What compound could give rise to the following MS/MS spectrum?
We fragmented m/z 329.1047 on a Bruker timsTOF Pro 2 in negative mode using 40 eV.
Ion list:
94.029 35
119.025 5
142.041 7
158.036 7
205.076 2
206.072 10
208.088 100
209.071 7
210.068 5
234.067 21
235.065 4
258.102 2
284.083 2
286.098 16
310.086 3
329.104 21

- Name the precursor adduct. [M-H]-
- State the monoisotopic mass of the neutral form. 330.1117
- Write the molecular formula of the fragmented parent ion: C19H13N4O2-
- Write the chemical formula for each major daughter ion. 234.067 C14H8N3O-; 208.088 C13H10N3-; 206.072 C13H8N3-; 158.036 C8H4N3O-; 142.041 C8H4N3-; 119.025 C6H3N2O-; 94.029 C5H4NO-
- m/z 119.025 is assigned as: C6H3N2O-
- Going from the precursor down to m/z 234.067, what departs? C5H5NO
- From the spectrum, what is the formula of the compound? C19H14N4O2
- Equivalents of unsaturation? 15
- Substructures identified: amide; benzene ring; pyridine; imidazole
- Please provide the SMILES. O=C(Nc1nc2ccccc2n1-c1ccccc1)c1cc[nH]c(=O)c1
